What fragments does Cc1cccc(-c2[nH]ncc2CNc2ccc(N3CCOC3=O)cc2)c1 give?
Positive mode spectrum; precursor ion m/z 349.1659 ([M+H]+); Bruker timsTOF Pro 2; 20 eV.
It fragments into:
30-100%: [171.0922 [C11H11N2+]]
5-30%: [159.0920 [C10H11N2+],191.0821 [C10H11N2O2+],349.1661 [C20H21N4O2+]]
0-5%: [179.0817 [C9H11N2O2+]]
